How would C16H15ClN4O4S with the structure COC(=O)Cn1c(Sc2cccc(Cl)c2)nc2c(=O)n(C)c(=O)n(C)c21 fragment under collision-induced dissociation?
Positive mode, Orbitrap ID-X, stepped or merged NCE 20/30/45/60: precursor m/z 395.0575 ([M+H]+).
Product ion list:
m/z	RA [%]
59.060	4
72.044	11
81.045	4
100.039	13
109.039	5
113.071	6
125.015	50
141.066	5
154.972	6
166.061	9
223.029	7
250.020	3
299.060	23
300.067	28
335.036	23
395.057	100
